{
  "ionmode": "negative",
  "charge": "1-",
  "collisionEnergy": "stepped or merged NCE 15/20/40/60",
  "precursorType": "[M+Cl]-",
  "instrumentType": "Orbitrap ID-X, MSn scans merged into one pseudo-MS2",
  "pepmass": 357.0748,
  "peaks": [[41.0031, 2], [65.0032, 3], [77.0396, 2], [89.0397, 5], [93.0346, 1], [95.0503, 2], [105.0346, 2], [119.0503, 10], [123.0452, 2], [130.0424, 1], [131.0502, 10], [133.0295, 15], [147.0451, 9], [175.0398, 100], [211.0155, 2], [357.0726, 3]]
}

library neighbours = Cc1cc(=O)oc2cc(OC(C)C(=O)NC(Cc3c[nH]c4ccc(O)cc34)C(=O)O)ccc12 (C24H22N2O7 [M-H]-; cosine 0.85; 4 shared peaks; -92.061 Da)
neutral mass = 322.1053
candidate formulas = C12H23ClN4S2 (+0.4 ppm), C8H20ClFN4O6 (-0.4 ppm), C16H18O7 (+0.5 ppm), C10H11FN10O2 (+1.1 ppm), C11H19ClN4O5 (+3.1 ppm); 33 CHNOPSFCl formulas within 5 ppm
formula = C16H18O7
fragments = 175.0398 C10H7O3-, 147.0451 C9H7O2-, 133.0295 C8H5O2-, 131.0502 C9H7O-, 119.0503 C8H7O-
rdbe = 8
class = Coumarin glycosides
groups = alcohol; glycoside; benzene ring
name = 4-Methylumbelliferyl-alpha-L-rhamnopyranoside
smiles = C1(O)C(C)OC(Oc2ccc3c(C)cc(=O)oc3c2)C(O)C1O
